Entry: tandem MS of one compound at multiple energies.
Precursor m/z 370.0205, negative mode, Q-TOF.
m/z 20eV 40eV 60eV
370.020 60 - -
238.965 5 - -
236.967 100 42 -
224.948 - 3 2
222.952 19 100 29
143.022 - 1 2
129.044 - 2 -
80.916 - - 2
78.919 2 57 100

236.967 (C9H6BrN2O-) rules the low-energy spectrum, and 78.919 (Br-) rules the high-energy one.
Question: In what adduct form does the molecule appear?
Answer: [M-H]-
Question: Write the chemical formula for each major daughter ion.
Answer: 236.967 C9H6BrN2O-, 222.952 C8H4BrN2O-, 78.919 Br-
Question: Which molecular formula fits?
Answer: C17H14BrN3O2
Question: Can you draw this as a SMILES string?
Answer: Cc1ccccc1NC(=O)Cn1cnc2ccc(Br)cc2c1=O
